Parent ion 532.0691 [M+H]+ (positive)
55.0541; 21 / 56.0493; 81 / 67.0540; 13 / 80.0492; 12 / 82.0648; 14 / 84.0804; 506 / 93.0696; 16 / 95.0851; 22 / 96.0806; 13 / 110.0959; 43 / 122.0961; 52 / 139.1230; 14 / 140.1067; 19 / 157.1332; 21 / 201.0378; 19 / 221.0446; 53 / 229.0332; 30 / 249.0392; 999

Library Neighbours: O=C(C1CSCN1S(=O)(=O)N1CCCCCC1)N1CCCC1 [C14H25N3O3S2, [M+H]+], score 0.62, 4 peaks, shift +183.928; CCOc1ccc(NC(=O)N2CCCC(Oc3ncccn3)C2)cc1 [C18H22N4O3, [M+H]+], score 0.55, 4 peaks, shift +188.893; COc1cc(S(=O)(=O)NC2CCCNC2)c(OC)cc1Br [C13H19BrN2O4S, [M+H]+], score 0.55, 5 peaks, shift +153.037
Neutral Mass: 531.0631
Formula: C21H21F3IN3O2
Smiles: O=C(c1ccc(F)c(F)c1Nc1ccc(I)cc1F)N1CC(O)(C2CCCCN2)C1
Name: Cobimetinib
Instrument: Orbitrap ID-X
Collision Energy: NCE 60
